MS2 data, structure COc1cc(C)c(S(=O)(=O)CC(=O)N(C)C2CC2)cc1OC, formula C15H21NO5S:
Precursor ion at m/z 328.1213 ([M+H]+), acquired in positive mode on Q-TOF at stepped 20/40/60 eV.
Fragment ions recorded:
x=152.084 y=999 [C9H12O2+]
x=137.061 y=361 [C8H9O2+]
x=109.066 y=258 [C7H9O+]
x=72.081 y=252 [C4H10N+]
x=165.092 y=153
x=91.055 y=140 [C7H7+]
x=151.076 y=130 [C9H11O2+]
x=107.050 y=82 [C7H7O+]
x=81.070 y=73
x=328.121 y=64 [C15H22NO5S+]
x=94.042 y=62 [C6H6O+]
x=176.038 y=62 [C6H10NO3S+]
Collision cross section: 174.5
